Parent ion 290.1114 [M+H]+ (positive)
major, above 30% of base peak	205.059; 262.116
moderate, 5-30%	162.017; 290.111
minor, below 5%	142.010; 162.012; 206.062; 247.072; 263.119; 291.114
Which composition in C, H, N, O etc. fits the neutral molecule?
C12H14F3N3O2
Major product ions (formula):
262.116 C11H15F3N3O+, 205.059 C8H8F3N2O+, 162.017 C6H3F3NO+
Anyone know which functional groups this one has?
amide; lactam; piperazine; trifluoromethyl
Structure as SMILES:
CC1(C)C(=O)NCCN1C(=O)c1c[nH]c(C(F)(F)F)c1
Instrument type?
Bruker timsTOF Pro 2
Which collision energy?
20 eV
CCS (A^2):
163.5
